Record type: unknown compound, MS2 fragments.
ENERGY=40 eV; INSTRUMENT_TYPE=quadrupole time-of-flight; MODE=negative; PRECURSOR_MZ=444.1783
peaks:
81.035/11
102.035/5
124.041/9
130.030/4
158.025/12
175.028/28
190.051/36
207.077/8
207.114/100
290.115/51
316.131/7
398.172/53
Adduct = [M+HCOO]-
Formula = C21H25N3O5
Smiles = COc1ccccc1C(=O)NCC(=O)N1CCC(NC(=O)c2ccoc2C)CC1
